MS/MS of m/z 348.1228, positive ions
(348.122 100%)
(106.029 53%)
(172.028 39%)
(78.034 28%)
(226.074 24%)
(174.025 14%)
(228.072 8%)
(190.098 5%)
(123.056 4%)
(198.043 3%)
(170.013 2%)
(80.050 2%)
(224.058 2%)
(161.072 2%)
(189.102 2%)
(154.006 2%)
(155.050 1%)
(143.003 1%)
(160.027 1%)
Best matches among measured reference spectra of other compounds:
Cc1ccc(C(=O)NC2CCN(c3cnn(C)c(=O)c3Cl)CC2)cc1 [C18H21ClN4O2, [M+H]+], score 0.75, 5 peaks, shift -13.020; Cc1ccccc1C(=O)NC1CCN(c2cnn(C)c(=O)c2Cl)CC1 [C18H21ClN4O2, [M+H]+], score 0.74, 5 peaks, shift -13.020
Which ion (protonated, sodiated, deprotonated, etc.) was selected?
[M+H]+
What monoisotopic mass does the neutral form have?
347.1149
Which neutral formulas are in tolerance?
C16H18ClN5O2 (+1.8 ppm), C11H23F2N3O3S2 (+1.8 ppm), C13H24ClF2NO3S (+6.3 ppm); 77 CHNOPSFCl formulas within 10 ppm
From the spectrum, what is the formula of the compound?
C16H18ClN5O2
Exercise: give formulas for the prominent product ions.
172.028 C6H7ClN3O+, 106.029 C6H4NO+, 78.034 C5H4N+
Ring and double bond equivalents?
10
Suggested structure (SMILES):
Cn1ncc(N2CCC(NC(=O)c3cccnc3)CC2)c(Cl)c1=O
Which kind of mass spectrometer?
Bruker timsTOF Pro 2
Energy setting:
20/40/60 eV combined
Collision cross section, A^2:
175.9
